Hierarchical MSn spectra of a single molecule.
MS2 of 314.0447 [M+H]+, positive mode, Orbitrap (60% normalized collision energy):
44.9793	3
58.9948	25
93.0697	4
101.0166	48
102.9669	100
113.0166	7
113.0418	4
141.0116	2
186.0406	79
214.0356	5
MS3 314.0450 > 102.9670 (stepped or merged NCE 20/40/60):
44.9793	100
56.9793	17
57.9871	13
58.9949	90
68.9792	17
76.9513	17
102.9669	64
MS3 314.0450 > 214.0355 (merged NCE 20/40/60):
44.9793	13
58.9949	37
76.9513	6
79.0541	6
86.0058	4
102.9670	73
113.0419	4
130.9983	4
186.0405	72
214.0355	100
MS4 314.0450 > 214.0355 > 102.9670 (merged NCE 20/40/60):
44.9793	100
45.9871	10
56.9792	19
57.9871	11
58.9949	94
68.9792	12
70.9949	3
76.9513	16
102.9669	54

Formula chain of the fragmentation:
C12H16N3OS3+ -(C3H4N2S)-> C9H12NOS2+
Question: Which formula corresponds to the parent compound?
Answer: C12H15N3OS3
Question: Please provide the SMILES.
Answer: CC(C)(C)c1csc(SCC(=O)Nc2nccs2)n1
Question: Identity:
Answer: 2-[(4-tert-butyl-1,3-thiazol-2-yl)sulfanyl]-N-(1,3-thiazol-2-yl)acetamide
